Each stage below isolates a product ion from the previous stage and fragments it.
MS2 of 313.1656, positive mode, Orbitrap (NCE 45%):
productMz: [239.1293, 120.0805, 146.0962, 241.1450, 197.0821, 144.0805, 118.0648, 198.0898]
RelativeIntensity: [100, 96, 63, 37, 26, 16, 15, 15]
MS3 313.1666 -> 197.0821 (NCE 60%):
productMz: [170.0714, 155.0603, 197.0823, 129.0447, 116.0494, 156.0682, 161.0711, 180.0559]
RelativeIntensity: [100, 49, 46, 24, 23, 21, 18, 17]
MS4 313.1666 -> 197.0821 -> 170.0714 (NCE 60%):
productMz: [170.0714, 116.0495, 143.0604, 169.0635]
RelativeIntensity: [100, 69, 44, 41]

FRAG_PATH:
C17H21N4O2+ -(C6H12O2)-> C11H9N4+ -(CHN)-> C10H8N3+
Adduct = [M+H]+
Formula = C17H20N4O2
Smiles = CCOC(=O)c1nccc(N2CCCC(c3ccncc3)C2)n1
